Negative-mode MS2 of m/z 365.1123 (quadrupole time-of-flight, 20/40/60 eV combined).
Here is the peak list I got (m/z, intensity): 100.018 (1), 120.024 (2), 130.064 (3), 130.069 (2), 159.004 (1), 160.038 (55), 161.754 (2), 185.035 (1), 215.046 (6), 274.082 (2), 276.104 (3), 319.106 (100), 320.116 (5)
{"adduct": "[M+HCOO]-", "formula": "C17H15F3N2O", "smiles": "O=C(Nc1cccc(C(F)(F)F)c1)C1Cc2ccccc2CN1"}
